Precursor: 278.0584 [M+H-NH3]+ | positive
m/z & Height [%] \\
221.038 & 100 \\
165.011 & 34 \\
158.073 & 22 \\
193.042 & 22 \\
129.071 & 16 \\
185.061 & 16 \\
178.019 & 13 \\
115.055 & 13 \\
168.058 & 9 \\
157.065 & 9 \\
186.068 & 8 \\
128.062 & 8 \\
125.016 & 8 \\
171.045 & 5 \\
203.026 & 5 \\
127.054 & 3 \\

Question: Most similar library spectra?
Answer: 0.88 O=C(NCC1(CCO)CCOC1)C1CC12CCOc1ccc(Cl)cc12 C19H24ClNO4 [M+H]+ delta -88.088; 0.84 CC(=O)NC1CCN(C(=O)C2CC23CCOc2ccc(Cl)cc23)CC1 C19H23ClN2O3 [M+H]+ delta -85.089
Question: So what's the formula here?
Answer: C14H15ClN2O3
Question: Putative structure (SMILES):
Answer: c1cc2c(cc1Cl)C1(CCO2)CC1C(=O)NCC(N)=O
Question: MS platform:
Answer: Bruker timsTOF Pro 2
Question: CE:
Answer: 20/40/60 eV combined
Question: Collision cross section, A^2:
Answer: 170.7
